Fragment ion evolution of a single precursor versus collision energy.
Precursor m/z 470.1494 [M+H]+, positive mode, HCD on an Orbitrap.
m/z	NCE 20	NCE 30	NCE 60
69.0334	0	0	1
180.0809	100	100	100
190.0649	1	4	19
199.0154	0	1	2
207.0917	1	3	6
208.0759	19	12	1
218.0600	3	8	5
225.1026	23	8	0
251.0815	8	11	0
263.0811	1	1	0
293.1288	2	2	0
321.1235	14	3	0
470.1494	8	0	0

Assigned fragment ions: 321.1235 C19H17N2O3+, 251.0815 C15H11N2O2+, 225.1026 C14H13N2O+, 208.0759 C14H10NO+, 190.0649 C6H9F5N+, 180.0809 C13H10N+
So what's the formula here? C22H20F5N3O3
Write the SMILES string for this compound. CC(C)(C(=O)NCC(F)(F)C(F)(F)F)C(=O)NC1C(=O)Nc2ccccc2-c2ccccc21
